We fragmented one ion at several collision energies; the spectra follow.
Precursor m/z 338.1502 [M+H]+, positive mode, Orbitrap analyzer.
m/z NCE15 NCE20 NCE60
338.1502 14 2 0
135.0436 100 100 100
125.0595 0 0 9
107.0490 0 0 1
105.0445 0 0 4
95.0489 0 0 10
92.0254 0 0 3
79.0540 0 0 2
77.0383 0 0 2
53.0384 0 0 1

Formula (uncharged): C19H19N3O3. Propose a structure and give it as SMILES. COc1ccc(C(=O)Nc2nnc(Cc3ccc(C)cc3C)o2)cc1.
